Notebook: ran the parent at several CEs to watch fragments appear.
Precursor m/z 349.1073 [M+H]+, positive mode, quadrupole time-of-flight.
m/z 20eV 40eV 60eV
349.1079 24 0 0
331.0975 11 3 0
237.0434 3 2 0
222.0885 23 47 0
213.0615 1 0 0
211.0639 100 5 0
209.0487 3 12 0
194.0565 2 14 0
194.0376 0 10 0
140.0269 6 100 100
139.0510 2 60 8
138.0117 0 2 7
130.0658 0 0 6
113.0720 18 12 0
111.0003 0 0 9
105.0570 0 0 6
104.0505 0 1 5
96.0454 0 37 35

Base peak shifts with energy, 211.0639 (C10H12ClN2O+) first, then 140.0269 (C7H7ClN+) at the top of the ramp.
Annotate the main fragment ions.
331.0975 C16H16ClN4O2+; 211.0639 C10H12ClN2O+; 209.0487 C10H10ClN2O+; 194.0565 C8H8N3O3+; 194.0376 C10H9ClNO+; 140.0269 C7H7ClN+; 139.0510 C6H7N2O2+; 113.0720 C5H9N2O+
Suggest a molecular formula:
C16H17ClN4O3
Structure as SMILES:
Cc1cc(CNC(=O)NC2CCN(c3cccc(Cl)c3)C2=O)no1
Assigned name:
1-[1-(3-chlorophenyl)-2-oxopyrrolidin-3-yl]-3-[(5-methyl-1,2-oxazol-3-yl)methyl]urea
